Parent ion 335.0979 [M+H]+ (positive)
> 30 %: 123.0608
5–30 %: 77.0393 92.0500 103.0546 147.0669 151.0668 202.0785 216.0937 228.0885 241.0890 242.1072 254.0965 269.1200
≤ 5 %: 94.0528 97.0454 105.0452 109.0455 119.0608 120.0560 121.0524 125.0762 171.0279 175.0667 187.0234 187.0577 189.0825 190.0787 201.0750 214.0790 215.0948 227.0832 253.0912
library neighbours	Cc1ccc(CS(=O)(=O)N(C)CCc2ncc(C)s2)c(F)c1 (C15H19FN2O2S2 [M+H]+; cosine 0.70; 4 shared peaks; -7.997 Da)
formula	C15H15FN4O2S
fragments	147.0669 C7H7N4+, 125.0762 C8H10F+, 123.0608 C8H8F+, 103.0546 C8H7+, 92.0500 C6H6N+
diagnostic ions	109.0455 = fluorobenzyl
smiles	Cc1cc(S(=O)(=O)Nc2[nH]nc(C3CC3)c2C#N)cc(C)c1F
name	N-(4-cyano-3-cyclopropyl-1H-pyrazol-5-yl)-4-fluoro-3,5-dimethylbenzene-1-sulfonamide
instrument	Bruker timsTOF Pro 2
collision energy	40 eV
ccs	183.8
